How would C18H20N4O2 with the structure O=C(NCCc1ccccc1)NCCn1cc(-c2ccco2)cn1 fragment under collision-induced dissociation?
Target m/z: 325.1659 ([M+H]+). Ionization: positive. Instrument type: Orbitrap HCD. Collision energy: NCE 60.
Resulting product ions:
44.050:42 70.029:17 79.054:6 80.050:4 87.055:3 103.054:2 105.070:100 106.065:13 107.061:4 108.045:3 110.060:4 116.050:2 132.069:5 133.077:10 134.060:6 135.056:17 161.072:17 191.119:11 204.078:25 216.076:2
